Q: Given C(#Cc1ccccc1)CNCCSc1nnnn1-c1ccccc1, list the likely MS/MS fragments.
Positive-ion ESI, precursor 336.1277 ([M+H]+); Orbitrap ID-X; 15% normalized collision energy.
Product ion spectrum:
61.0106, 20; 88.0215, 132; 115.0543, 212; 117.0698, 21; 118.0651, 37; 130.0651, 85; 144.0807, 351; 147.0263, 33; 158.0964, 31; 162.0372, 432; 175.0451, 36; 189.0607, 54; 190.0685, 999; 234.0810, 241; 336.1276, 83
